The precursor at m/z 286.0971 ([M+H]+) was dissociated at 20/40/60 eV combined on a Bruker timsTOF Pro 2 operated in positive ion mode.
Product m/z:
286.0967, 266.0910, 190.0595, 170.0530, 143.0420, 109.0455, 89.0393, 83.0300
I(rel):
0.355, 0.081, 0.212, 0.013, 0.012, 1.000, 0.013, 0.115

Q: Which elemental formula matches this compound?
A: C13H11F4N3
Q: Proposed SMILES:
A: Cc1cc(C(F)(F)F)nc(NCc2ccc(F)cc2)n1
